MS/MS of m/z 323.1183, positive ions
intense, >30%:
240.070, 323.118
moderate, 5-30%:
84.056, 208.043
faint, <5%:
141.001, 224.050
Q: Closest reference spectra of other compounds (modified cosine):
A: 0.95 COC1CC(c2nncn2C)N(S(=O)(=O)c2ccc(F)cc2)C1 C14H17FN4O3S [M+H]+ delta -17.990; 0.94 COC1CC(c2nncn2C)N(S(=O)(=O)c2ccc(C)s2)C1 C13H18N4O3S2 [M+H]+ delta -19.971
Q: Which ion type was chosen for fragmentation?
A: [M+H]+
Q: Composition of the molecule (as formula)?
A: C14H18N4O3S
Q: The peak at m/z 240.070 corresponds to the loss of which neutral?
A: C3H5N3
Q: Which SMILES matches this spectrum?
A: O(C)C1CC(c2nncn2C)N(S(=O)(=O)c2ccccc2)C1
Q: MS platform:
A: Bruker timsTOF Pro 2
Q: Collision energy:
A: 20 eV
Q: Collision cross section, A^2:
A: 167.8
